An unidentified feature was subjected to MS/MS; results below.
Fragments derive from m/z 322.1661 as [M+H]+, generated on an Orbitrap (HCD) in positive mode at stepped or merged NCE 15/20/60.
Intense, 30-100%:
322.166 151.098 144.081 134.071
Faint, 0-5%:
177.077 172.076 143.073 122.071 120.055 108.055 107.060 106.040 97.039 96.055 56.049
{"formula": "C18H19N5O", "smiles": "Cn1cc(CC(=O)N2CC(Nc3ncccn3)C2)c2ccccc21"}
